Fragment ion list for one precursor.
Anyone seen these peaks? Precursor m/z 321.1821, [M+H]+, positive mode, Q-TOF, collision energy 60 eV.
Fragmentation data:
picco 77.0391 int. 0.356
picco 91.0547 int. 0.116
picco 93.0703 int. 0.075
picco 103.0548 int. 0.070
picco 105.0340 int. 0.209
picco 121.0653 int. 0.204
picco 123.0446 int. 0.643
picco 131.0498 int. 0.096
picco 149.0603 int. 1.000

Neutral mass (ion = [M+H]+): 321.1821 - 1.0073 = 320.1748 Da.
The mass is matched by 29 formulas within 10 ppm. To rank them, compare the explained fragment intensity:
C17H24N2O4 +3.8 ppm, 100%
C22H24O2 -8.8 ppm, 100%
C10H24N8O2S +1.7 ppm, 50%
Fragments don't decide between C17H24N2O4 and C22H24O2 here. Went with C17H24N2O4 (+3.8 ppm, RDBE 7).
My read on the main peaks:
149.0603 C9H9O2+, loss of C8H16N2O2
123.0446 C7H7O2+, loss of C10H18N2O2
121.0653 C8H9O+, loss of C9H16N2O3
105.0340 C7H5O+, loss of C10H20N2O3
77.0391 C6H5+, loss of C11H20N2O4; phenyl
Cleavage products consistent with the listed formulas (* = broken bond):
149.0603 *Cc1ccc2c(c1)OCCO2
The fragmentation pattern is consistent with O(C)CC1(C(=O)NC)CCCN1Cc1ccc2c(c1)OCCO2, formula C17H24N2O4.
